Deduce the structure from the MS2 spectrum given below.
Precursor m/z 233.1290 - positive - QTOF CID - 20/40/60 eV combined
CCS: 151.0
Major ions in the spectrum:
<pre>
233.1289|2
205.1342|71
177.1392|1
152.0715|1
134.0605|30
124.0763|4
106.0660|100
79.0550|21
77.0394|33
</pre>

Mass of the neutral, [M+H-NH3]+ basis: 233.1290 + 16.0193 = 249.1483 Da
Tolerance 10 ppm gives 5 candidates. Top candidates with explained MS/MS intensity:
C13H19N3O2 +2.2 ppm, 100%
C10H20FN3O3 -2.4 ppm, 37%
C8H20ClN7 +5.6 ppm, 20%
Fragment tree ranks C13H19N3O2 first (+2.2 ppm, RDBE 6).
How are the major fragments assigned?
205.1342 C12H17N2O+, loss of carbon monoxide (CO)
134.0605 C8H8NO+, loss of C5H9NO
106.0660 C7H8N+, loss of C6H9NO2
77.0394 C6H5+, loss of C7H12N2O2
Cleaved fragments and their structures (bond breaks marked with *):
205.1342 *C(C)(C)N(C)C(=O)c1ncc(C)cc1C
134.0605 *C(=O)c1ncc(C)cc1C
106.0660 *c1ncc(C)cc1C
Conclusion: 2-[1-(3,5-dimethylpyridin-2-yl)-N-methylformamido]-2-methylpropanamide, C13H19N3O2, n1cc(C)cc(C)c1C(=O)N(C)C(C)(C)C(N)=O.
